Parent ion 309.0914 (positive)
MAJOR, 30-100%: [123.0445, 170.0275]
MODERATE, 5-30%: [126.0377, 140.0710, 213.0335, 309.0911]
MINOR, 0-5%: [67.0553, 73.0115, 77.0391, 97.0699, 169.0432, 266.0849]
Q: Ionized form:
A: [M+H]+
Q: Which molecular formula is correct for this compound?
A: C14H16N2O4S
Q: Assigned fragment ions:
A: 170.0275 C7H8NO2S+; 140.0710 C7H10NO2+; 123.0445 C7H7O2+
Q: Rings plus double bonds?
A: 8
Q: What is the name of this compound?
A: 2-{1-[(3,5-dimethylfuran-2-yl)formamido]ethyl}-4-methyl-1,3-thiazole-5-carboxylic acid
Q: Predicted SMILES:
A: Cc1nc(C(C)NC(=O)c2oc(C)cc2C)sc1C(=O)O
Q: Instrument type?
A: Bruker timsTOF Pro 2
Q: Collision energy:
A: stepped 20/40/60 eV
Q: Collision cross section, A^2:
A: 172.6
